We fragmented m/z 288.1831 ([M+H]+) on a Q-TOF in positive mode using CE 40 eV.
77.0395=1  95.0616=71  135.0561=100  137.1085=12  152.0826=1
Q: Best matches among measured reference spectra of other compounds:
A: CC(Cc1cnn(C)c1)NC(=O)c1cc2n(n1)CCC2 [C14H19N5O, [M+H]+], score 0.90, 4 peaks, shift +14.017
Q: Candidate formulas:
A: C12H22FN5O2 (+0.2 ppm), C13H26N3O2P (-1.5 ppm), C7H23ClFN9 (+3.2 ppm), C15H21N5O (+4.2 ppm), C10H21F4N5 (+8.8 ppm); 10 CHNOPSFCl formulas within 10 ppm
Q: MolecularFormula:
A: C15H21N5O
Q: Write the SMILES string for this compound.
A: CC(NC(=O)c1cc2n(n1)CCC2)c1cnn(C(C)C)c1
